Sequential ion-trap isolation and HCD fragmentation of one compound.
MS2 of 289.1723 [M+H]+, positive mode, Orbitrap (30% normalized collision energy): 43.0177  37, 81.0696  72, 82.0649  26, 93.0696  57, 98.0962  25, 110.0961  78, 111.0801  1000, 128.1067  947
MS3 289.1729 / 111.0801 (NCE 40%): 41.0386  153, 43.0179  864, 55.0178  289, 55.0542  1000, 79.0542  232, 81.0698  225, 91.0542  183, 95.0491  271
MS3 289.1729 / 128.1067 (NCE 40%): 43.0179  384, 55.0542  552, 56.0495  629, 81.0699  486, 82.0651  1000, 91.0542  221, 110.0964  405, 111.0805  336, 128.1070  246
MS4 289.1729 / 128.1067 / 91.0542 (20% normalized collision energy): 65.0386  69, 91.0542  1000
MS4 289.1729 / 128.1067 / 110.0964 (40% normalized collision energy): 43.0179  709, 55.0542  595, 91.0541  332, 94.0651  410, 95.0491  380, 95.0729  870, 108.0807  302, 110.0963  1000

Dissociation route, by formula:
C14H23F2N2O2+, minus C7H12F2N2O gives C7H11O+
C14H23F2N2O2+, minus C7H9F2NO gives C7H14NO+, minus H7NO gives C7H7+
C14H23F2N2O2+, minus C7H9F2NO gives C7H14NO+, minus H2O gives C7H12N+
- What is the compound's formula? C14H22F2N2O2
- Resolved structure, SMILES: O=C(NC1CCC(F)(F)CC1)NC1CC12CCOCC2
